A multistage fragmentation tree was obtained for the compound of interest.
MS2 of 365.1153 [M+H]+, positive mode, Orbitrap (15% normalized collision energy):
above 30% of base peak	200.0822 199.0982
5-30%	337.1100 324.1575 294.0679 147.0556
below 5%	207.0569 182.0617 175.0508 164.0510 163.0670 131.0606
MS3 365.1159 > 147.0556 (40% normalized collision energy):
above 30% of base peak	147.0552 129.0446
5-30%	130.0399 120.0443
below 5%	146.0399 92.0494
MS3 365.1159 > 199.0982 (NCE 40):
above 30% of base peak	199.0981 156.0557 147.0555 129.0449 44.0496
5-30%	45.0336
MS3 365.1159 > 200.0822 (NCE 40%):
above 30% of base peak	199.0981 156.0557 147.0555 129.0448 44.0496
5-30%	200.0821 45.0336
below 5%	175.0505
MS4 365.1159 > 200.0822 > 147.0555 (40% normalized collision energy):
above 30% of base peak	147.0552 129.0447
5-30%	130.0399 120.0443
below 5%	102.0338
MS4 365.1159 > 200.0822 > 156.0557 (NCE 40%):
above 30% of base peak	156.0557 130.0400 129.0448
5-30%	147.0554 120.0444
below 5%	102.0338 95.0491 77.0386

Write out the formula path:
C18H14FN6O2+ -(C7H4FN3O)-> C11H10N3O+ -(C3H3N)-> C8H7N2O+
C18H14FN6O2+ -(C7H4FN3O)-> C11H10N3O+ -(C2H4O)-> C9H6N3+
Q: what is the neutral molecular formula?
C18H13FN6O2
Any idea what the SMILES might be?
O=C(NCCn1nnc2ccc(F)cc2c1=O)c1cnc2ccccc2n1
